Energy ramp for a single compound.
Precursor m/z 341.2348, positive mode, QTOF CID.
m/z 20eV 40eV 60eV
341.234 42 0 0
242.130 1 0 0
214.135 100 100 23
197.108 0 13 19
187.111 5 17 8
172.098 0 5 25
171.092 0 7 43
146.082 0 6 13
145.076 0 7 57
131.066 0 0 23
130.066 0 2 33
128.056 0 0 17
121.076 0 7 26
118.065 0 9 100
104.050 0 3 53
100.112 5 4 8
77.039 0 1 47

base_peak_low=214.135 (C13H16N3+); base_peak_high=118.065 (C8H8N+)
1. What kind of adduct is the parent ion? [M+H]+
2. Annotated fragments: 214.135 C13H16N3+, 197.108 C13H13N2+, 172.098 C11H12N2+, 171.092 C11H11N2+, 121.076 C7H9N2+, 118.065 C8H8N+, 77.039 C6H5+
3. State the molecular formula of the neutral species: C20H28N4O
4. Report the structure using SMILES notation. c1(NC(C)C(=O)N2CCCCCC2)c(C)nn(-c2ccccc2)c1C
